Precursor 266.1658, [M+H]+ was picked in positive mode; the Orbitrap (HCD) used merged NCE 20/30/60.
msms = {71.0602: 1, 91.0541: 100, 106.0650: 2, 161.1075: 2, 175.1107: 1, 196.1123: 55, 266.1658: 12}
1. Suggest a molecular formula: C17H19N3
2. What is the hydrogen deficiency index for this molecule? 10
3. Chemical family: Benzenoids > Benzene and substituted derivatives > Phenylmethylamines
4. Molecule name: antazoline
5. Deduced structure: c1ccc(CN(CC2=NCCN2)c2ccccc2)cc1
